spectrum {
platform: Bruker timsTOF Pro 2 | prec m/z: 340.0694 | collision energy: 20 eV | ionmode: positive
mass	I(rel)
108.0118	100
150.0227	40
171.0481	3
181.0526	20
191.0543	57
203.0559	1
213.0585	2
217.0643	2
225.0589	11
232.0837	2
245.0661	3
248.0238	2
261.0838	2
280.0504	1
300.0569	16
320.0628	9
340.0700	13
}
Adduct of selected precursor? [M+H]+
Which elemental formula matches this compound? C10H12F3N5O3S
Ring/double-bond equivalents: 6
What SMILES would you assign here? Cn1cc(-c2noc(CCNS(C)(=O)=O)n2)c(C(F)(F)F)n1
Name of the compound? N-(2-{3-[1-methyl-3-(trifluoromethyl)-1H-pyrazol-4-yl]-1,2,4-oxadiazol-5-yl}ethyl)methanesulfonamide
